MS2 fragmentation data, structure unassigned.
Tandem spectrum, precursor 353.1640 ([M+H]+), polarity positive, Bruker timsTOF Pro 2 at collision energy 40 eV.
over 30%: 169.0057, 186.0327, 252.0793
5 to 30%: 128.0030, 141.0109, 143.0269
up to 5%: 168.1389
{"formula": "C18H25ClN2O3", "smiles": "COc1cc(C(=O)NC2CCCC2N2CCC(OC)C2)ccc1Cl", "name": "4-chloro-3-methoxy-N-[(1R,2S)-2-(3-methoxypyrrolidin-1-yl)cyclopentyl]benzamide"}
